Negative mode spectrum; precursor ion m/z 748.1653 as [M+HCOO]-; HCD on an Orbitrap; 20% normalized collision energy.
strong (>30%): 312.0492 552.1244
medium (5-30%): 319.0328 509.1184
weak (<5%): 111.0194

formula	C25H34N7O13PS
fragments	552.1244 C20H23N7O10P-, 111.0194 C4H3N2O2-
smiles	COC1C(OP(=O)(OCC2OC(n3cnc4c(N)ncnc43)CC2O)SCOC(=O)OC(C)C)C(CO)OC1n1ccc(=O)[nH]c1=O
name	Inarigivir soproxil
